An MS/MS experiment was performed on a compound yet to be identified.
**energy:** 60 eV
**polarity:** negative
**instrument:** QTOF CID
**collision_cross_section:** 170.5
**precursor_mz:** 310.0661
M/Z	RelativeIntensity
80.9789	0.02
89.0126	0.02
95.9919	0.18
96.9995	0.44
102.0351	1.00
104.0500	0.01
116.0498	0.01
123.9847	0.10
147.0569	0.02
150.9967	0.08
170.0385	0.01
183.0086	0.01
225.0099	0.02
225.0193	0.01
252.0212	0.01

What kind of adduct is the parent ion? [M-H]-
Assigned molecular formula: C16H13N3O2S
Name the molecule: 2-(3-cyanobenzamido)-N-cyclopropylthiophene-3-carboxamide
Can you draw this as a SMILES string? N#Cc1cccc(C(=O)Nc2sccc2C(=O)NC2CC2)c1
